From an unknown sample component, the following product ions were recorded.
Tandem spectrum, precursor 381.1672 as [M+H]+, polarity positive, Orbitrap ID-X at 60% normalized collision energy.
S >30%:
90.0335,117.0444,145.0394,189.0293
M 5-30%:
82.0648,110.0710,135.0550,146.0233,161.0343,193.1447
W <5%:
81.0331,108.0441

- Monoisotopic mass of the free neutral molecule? 380.1597
- Determine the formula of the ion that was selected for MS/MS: C19H21N6O3+
- Major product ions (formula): 193.1447 C10H17N4+, 189.0293 C9H5N2O3+, 161.0343 C8H5N2O2+, 145.0394 C8H5N2O+, 135.0550 C7H7N2O+, 117.0444 C7H5N2+, 110.0710 C5H8N3+, 90.0335 C6H4N+
- What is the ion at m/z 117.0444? C7H5N2+
- Identify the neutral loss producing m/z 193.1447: C9H4N2O3
- Based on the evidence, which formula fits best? C19H20N6O3
- What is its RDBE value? 13
- Groups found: amide, benzene ring, piperidine
- Which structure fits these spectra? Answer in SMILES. O=C(c1cccc(-c2noc(=O)[nH]2)c1)N1CCC(c2nnc3n2CCC3)CC1
